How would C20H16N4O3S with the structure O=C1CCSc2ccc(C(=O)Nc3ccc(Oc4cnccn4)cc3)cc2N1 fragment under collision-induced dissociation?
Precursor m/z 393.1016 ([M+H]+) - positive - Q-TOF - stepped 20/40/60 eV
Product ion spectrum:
# >30%
152.017 [C7H6NOS+]	206.028 [C10H8NO2S+]	393.103 [C20H17N4O3S+]
# 5-30%
122.006 [C6H4NS+]	124.022 [C6H6NS+]	126.038	131.061 [C8H7N2+]	136.022 [C7H6NS+]	151.022 [C8H7OS+]	158.071 [C9H8N3+]	178.033 [C9H8NOS+]	214.062 [C11H8N3O2+]	321.081 [C17H13N4OS+]	339.092 [C17H15N4O2S+]	375.093 [C20H15N4O2S+]
# <5%
93.057 [C6H7N+]	150.038 [C8H8NS+]	164.017 [C8H6NOS+]	186.067 [C10H8N3O+]	208.026
Ion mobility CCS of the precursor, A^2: 185.1
